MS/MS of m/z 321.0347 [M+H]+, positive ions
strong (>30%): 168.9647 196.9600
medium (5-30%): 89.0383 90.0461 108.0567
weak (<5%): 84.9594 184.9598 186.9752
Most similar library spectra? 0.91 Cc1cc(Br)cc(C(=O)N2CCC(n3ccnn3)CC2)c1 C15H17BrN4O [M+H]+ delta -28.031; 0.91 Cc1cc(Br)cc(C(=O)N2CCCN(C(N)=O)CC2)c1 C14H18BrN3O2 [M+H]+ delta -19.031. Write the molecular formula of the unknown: C13H13BrN4O. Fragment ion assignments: 196.9600 C8H6BrO+, 168.9647 C7H6Br+, 90.0461 C7H6+. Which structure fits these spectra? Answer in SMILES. Cc1c(Br)cccc1C(=O)N1CC(n2nccn2)C1. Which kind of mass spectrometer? Orbitrap ID-X. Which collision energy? NCE 60.
